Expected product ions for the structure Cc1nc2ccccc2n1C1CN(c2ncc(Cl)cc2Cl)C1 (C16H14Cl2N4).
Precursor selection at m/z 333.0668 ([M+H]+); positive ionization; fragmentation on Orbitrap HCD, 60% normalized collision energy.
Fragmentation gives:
109.979:3[C5HClN+] 145.956:7[C5H2Cl2N+] 159.092:6[C10H11N2+] 163.967:100 165.022:6[C8H6ClN2+] 172.967:15[C6H3Cl2N2+] 200.998:6[C8H7Cl2N2+]
